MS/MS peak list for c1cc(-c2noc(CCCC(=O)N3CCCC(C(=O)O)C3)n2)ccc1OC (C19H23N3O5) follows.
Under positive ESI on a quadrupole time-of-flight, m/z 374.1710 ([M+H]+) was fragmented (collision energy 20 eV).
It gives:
198.1132 / 13 <C10H16NO3+>
226.1083 / 100
245.0930 / 5 <C13H13N2O3+>
374.1721 / 13 <C19H24N3O5+>
CCS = 188.5
